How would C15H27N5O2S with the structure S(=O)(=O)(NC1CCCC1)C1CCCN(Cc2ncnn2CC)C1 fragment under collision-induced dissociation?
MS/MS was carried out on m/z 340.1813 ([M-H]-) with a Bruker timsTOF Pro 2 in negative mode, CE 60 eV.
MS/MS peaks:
m/z 63.9629 [1000] 64.9707 [306] 78.9732 [23] 148.0449 [56]
CCS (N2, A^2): 181.5
